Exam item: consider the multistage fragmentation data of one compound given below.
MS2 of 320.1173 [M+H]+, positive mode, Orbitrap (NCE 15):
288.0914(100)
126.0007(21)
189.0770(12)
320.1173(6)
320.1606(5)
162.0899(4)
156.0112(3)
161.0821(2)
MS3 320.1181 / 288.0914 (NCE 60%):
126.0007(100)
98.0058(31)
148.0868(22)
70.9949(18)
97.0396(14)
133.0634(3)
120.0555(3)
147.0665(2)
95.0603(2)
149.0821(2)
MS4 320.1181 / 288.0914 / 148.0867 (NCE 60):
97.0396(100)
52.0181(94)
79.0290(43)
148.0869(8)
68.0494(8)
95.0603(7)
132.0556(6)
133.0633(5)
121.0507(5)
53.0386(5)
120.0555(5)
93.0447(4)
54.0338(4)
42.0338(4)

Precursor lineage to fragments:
C14H18N5O2S+, minus CH4O gives C13H14N5OS+, minus C5H4N2OS gives C8H10N3+
1. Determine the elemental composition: C14H17N5O2S
2. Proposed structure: COCc1ncsc1C(=O)N1CCN(c2cnccn2)CC1
